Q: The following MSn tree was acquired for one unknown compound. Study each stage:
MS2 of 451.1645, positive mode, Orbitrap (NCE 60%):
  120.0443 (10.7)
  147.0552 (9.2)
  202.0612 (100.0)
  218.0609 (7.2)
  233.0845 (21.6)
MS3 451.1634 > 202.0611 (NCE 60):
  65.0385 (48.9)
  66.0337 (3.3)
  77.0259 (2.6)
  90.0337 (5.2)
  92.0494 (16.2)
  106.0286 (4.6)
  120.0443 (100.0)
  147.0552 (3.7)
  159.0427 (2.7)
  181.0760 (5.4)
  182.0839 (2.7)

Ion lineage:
C23H24ClN6O2+ -(C13H16ClN3)-> C10H8N3O2+
adduct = [M+H]+
formula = C23H23ClN6O2
smiles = COc1ccc(-n2nccn2)c(C(=O)N2CCCC2(C)c2nc3c(C)c(Cl)ccc3[nH]2)c1
name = Nemorexant
